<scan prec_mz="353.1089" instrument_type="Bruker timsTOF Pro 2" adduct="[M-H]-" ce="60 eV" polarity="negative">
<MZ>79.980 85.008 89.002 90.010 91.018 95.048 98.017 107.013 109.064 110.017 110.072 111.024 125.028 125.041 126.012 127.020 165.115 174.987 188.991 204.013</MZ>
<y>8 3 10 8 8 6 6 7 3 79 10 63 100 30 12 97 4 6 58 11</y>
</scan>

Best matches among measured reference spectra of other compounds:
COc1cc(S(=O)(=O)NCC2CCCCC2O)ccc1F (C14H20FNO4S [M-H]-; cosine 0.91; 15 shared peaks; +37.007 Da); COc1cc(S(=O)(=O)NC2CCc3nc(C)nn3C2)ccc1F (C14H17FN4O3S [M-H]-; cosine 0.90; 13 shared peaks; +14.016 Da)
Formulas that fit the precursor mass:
C15H19FN4O3S (0.0 ppm), C14H21ClF2N2O4 (+1.1 ppm), C13H18F4N4OS (+6.9 ppm), C8H19F4N6O3P (-8.6 ppm); 94 CHNOPSFCl formulas within 10 ppm
Determine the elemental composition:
C15H19FN4O3S
Which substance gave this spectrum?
N-{2-ethyl-5H,6H,7H,8H-[1,2,4]triazolo[1,5-a]pyridin-6-yl}-4-fluoro-3-methoxybenzene-1-sulfonamide
Structural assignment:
O=S(=O)(NC1CCc2nc(CC)nn2C1)c1ccc(F)c(OC)c1
